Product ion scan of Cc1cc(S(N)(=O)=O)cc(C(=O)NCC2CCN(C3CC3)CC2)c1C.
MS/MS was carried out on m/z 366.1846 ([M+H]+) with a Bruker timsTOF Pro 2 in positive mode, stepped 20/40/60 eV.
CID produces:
+++ (>30%): 212.0388,366.1867 | ++ (5-30%): 120.0819,138.1288,184.0437 | + (<5%): 77.0402,91.0554,93.0711,103.0553,121.0681
CCS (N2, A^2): 188.7
